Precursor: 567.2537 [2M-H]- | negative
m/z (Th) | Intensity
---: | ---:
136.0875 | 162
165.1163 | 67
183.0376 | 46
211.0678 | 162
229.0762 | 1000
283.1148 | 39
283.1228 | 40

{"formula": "C12H20N4O2S", "fragments": "283.1228 C12H19N4O2S-, 229.0762 C8H13N4O2S-, 136.0875 C7H10N3-", "smiles": "C=CCCS(=O)(=O)NCc1nnc(C2CCC2)n1C", "instrument": "Bruker timsTOF Pro 2", "collision_energy": "60 eV"}
